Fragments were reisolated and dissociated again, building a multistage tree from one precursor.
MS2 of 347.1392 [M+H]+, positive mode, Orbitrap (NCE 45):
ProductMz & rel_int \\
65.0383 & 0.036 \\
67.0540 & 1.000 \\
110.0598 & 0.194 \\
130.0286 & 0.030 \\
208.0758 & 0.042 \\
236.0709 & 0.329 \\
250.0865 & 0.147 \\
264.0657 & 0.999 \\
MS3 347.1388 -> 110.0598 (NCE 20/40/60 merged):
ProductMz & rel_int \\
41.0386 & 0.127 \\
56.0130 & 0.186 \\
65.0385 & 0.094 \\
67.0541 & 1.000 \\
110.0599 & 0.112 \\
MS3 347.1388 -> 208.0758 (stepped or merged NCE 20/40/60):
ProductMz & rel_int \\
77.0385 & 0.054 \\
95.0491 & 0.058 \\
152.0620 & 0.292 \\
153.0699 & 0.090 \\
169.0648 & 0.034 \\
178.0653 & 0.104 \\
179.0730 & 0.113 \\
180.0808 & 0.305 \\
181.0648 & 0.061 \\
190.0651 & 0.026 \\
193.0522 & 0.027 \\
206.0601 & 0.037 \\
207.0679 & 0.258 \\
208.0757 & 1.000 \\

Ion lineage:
C21H19N2O3+ -(C15H11NO2)-> C6H8NO+
C21H19N2O3+ -(C7H9NO2)-> C14H10NO+
Formula	C21H18N2O3
Smiles	Cc1cc(N2C(=O)c3ccccc3C2=O)ccc1C(=O)N1CC=CCC1
